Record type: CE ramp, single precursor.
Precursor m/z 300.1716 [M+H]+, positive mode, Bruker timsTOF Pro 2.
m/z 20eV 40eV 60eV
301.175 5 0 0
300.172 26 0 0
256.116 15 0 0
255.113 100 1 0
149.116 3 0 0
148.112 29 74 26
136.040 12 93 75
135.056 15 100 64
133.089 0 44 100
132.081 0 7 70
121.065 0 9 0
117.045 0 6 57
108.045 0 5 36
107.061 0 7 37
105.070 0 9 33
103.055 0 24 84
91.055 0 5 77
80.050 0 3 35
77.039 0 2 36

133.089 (C9H11N+) becomes the base peak at high energy, while 255.113 (C15H15N2O2+) holds that role at low energy.
fragments	255.113 C15H15N2O2+; 148.112 C10H14N+; 136.040 C7H6NO2+; 135.056 C7H7N2O+; 133.089 C9H11N+; 132.081 C9H10N+; 117.045 C7H5N2+; 108.045 C6H6NO+
formula	C17H21N3O2
smiles	Cc1ccc(C(=O)NC(CN(C)C)c2ccccc2)c(=O)[nH]1
